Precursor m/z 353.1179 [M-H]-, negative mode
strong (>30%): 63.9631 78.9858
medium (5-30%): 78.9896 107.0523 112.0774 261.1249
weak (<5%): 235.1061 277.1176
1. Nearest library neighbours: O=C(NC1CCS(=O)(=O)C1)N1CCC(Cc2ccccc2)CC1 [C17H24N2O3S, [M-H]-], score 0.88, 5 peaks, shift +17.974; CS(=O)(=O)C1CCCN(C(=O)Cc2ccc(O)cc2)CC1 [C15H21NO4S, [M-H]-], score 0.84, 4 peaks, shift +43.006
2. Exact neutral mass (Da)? 354.1249
3. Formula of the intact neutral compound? C16H22N2O5S
4. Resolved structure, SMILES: CCN(CC(=O)NC1CCS(=O)(=O)C1)Cc1ccc2c(c1)OCO2
5. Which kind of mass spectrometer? Bruker timsTOF Pro 2
6. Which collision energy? 40 eV
7. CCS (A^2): 187.9
